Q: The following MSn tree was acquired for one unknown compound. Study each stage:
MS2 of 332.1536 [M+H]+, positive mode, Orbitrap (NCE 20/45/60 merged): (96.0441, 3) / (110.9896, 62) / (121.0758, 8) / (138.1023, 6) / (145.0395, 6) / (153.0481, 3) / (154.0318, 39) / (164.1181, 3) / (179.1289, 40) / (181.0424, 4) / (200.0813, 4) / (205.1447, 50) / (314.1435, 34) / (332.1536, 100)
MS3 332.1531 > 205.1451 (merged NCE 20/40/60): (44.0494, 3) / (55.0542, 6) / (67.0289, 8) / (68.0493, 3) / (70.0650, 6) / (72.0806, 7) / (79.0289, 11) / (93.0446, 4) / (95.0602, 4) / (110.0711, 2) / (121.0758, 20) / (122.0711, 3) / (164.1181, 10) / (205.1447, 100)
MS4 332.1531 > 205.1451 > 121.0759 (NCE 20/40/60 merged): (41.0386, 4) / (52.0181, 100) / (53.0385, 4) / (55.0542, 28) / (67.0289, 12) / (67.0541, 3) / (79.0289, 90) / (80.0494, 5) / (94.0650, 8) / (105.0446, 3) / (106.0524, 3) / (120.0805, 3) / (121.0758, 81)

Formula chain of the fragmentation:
C16H22N5OS+ -(C5H5NOS)-> C11H17N4+ -(C4H8N2)-> C7H9N2+
Elemental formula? C16H21N5OS. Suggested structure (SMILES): Cc1nc(NCCNC(=O)c2cccs2)cc(N2CCCC2)n1.
